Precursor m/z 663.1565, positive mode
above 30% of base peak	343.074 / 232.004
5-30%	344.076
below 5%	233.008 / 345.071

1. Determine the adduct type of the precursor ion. [2M+Na]+
2. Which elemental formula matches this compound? C15H16N2O4S
3. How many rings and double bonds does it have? 9
4. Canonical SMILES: O=C(O)C1CCCCN1C(=O)Cc1coc(-c2cccs2)n1
5. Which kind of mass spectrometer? Bruker timsTOF Pro 2
6. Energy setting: 40 eV
7. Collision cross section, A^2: 232.6
